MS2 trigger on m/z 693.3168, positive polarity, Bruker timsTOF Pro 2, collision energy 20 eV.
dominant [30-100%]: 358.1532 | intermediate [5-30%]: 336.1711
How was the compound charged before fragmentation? [2M+Na]+
Empirical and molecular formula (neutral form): C20H21N3O2
